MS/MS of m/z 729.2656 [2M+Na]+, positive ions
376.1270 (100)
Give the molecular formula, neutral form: C19H19N3O4
Instrument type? Bruker timsTOF Pro 2
Collision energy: 20 eV
CCS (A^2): 247.2
